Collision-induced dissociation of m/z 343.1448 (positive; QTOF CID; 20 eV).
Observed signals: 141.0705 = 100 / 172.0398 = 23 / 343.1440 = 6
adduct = [M+H]+
candidate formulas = C22H18N2O2 (+2.0 ppm), C14H25ClF2N2OS (+9.1 ppm), C20H17F3N2 (+9.2 ppm); 67 CHNOPSFCl formulas within 10 ppm
formula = C22H18N2O2
fragments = 172.0398 C10H6NO2+, 141.0705 C11H9+
rdbe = 15
smiles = c1ccc(CN(C)C(=O)c2ccc(-c3cnco3)cc2)c2ccccc12
name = N-methyl-N-[(naphthalen-1-yl)methyl]-4-(1,3-oxazol-5-yl)benzamide
